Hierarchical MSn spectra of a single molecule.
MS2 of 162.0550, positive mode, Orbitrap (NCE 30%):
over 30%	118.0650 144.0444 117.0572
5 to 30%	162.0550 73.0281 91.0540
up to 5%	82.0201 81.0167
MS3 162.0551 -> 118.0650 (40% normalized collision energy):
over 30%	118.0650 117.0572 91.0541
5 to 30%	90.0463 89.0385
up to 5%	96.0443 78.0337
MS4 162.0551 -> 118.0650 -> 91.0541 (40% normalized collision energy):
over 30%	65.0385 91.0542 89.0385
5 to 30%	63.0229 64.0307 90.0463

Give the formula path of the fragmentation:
C9H8NO2+ -(CO2)-> C8H8N+ -(CHN)-> C7H7+
Adduct	[M+H]+
Formula	C9H7NO2
Smiles	O=C(O)c1ccn2ccccc12
Name	Indolizine-1-carboxylic acid
